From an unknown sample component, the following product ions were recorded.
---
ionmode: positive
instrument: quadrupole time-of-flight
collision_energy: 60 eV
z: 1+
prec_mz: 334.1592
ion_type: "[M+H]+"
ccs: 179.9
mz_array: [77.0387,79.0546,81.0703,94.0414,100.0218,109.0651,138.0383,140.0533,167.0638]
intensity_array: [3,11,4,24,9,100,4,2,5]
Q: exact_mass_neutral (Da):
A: 333.1511
Q: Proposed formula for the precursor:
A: C17H24N3O2S+
Q: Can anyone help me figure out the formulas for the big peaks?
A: 109.0651 C7H9O+, 100.0218 C4H6NS+, 79.0546 C6H7+
Q: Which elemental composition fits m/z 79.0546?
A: C6H7+
Q: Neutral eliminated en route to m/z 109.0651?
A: C10H15N3OS
Q: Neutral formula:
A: C17H23N3O2S
Q: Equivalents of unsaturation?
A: 8
Q: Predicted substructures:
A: amide; tertiary amine; pyrrolidine; furan; thiazole
Q: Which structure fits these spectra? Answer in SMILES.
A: C1(NC(C)=O)(c2nc(C)cs2)CCN(Cc2ccc(CC)o2)C1
